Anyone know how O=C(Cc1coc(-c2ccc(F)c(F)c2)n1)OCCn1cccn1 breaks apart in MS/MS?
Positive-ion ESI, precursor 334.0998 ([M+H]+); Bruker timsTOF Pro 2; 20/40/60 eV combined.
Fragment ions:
strong (>30%): 95.061 113.071 139.036 222.037
medium (5-30%): 69.045 119.030 141.016 166.047 194.042 266.063 334.100
weak (<5%): 147.036
